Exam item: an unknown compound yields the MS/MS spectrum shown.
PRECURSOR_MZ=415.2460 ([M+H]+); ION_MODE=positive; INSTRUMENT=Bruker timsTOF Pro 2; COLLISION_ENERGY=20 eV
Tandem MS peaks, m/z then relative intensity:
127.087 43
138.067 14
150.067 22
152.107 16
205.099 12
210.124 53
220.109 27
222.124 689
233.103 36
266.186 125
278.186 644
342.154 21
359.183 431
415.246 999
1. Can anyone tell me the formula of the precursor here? C21H31N6O3+
2. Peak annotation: 359.183 C17H23N6O3+; 278.186 C15H24N3O2+; 266.186 C14H24N3O2+; 222.124 C11H16N3O2+; 210.124 C10H16N3O2+
3. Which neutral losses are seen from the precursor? C4H8 (butene) to 359.183
4. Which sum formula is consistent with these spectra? C21H30N6O3
5. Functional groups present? amide, lactam, methoxy, pyrazole
6. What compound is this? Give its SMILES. COCCn1cc(C2C(CNC(=O)c3cnnc(C)c3)CC(=O)N2C(C)(C)C)cn1
